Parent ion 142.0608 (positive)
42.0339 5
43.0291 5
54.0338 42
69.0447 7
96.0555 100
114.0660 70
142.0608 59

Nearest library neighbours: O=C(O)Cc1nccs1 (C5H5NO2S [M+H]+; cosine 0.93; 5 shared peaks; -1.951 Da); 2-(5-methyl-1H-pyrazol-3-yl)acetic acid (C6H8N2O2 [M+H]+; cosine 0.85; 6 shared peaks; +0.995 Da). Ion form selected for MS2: [M+H]+. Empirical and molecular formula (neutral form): C5H7N3O2. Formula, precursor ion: C5H8N3O2+. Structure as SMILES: Cn1ncnc1CC(=O)O. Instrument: Orbitrap ID-X, MSn scans merged into one pseudo-MS2. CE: NCE 20/30/40/60 merged.
